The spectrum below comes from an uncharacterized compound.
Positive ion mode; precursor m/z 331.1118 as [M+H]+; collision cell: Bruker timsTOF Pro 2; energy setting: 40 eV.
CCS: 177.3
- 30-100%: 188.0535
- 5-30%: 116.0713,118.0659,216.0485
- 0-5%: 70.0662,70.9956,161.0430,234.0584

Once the [M+H]+ adduct is accounted for, M = 331.1118 - 1.0073 = 330.1045 Da.
74 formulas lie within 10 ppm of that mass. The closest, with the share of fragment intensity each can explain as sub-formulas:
C14H19FN2O4S -1.3 ppm, 100%
C11H17F3N2O6 +2.0 ppm, 100%
C17H18N2O3S +2.2 ppm, 100%
C13H17F2N4O2P -3.6 ppm, 100%
Equally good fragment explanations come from C17H18N2O3S and C11H17F3N2O6. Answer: C17H18N2O3S, with +2.2 ppm error and RDBE 10.
Peak-by-peak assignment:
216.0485 C12H10NOS+, loss of C5H9NO2
188.0535 C11H10NS+, loss of C6H9NO3
116.0713 C5H10NO2+, loss of C12H9NOS
70.0662 C4H8N+, loss of C13H11NO3S; pyrrolinium (proline/pyrrolidine immonium)
Observed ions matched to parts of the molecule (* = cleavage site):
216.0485 *C(=O)Cc1csc(-c2ccc(C)cc2)n1
188.0535 *Cc1csc(-c2ccc(C)cc2)n1
116.0713 *N1CCCC1C(=O)O
70.0662 *C1CCCN1*
Record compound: (2R)-1-{2-[2-(4-methylphenyl)-1,3-thiazol-4-yl]acetyl}pyrrolidine-2-carboxylic acid [C17H18N2O3S] Cc1ccc(-c2nc(CC(=O)N3CCCC3C(=O)O)cs2)cc1
Some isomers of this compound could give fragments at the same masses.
